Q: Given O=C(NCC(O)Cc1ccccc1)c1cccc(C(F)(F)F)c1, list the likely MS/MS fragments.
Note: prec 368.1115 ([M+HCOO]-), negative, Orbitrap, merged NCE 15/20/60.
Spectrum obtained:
41.998:4 44.998:12 84.008:18 91.055:5 145.026:20 201.016:3 202.047:3 230.043:34 304.095:11 322.105:100
